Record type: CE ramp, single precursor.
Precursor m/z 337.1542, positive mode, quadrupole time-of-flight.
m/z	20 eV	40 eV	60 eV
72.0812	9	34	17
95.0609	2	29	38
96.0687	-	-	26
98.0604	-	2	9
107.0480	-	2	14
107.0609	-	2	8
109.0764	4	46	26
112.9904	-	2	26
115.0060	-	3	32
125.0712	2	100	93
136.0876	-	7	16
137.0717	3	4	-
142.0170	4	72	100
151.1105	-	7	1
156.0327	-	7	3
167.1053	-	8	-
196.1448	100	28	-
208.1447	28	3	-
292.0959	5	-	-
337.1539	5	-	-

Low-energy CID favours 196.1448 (C10H18N3O+), whereas high-energy CID favours 142.0170 (C5H5ClN3+).
Question: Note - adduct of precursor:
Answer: [M+H]+
Question: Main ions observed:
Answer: 208.1447 C11H18N3O+; 196.1448 C10H18N3O+; 142.0170 C5H5ClN3+; 136.0876 C7H10N3+; 125.0712 C6H9N2O+; 115.0060 C4H4ClN2+; 112.9904 C4H2ClN2+; 109.0764 C6H9N2+
Question: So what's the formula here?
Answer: C15H21ClN6O
Question: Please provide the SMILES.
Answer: CCN1CCOC(CNc2ncc(Cl)cn2)C1c1cnn(C)c1
